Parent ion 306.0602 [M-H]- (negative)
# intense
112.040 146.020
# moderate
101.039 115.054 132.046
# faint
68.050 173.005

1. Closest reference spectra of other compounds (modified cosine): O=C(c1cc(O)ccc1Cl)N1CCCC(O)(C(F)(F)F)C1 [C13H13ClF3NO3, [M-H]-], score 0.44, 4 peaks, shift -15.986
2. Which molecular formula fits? C15H14FNO3S
3. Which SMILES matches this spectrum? OC(=O)C1(F)CCN(C(=O)Cc2csc3ccccc23)C1
4. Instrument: Bruker timsTOF Pro 2
5. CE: 60 eV
6. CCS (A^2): 175.2
